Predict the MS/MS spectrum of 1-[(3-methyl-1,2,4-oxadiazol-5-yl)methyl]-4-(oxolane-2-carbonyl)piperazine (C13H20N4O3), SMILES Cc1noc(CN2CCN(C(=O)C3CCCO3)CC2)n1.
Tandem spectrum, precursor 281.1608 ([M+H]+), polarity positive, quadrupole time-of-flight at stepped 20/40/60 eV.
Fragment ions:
(197.1289,100) C10H17N2O2+
(99.0920,12) C5H11N2+
(71.0497,8) C4H7O+
(169.1339,3) C9H17N2O+
(281.1614,2) C13H21N4O3+
